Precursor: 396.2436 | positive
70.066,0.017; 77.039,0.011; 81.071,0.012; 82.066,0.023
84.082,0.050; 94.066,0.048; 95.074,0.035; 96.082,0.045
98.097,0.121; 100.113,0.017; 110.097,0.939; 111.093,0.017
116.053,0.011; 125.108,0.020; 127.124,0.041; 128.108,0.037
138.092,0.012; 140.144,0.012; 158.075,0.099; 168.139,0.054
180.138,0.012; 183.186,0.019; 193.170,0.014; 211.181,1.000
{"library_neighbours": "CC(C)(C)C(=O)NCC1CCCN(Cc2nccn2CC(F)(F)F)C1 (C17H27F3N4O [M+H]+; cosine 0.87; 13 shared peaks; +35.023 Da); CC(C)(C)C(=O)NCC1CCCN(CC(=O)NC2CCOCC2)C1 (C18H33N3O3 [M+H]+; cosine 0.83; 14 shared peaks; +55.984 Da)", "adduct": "[M+H]+", "formula": "C19H33N5O2S", "fragments": "211.181 C12H23N2O+, 110.097 C7H12N+, 98.097 C6H12N+", "smiles": "CC(C)(C)C(=O)NCC1CCCN(CC(=O)Nc2nnc(C(C)(C)C)s2)C1", "instrument": "Bruker timsTOF Pro 2", "collision_energy": "60 eV", "ccs": "202.7"}
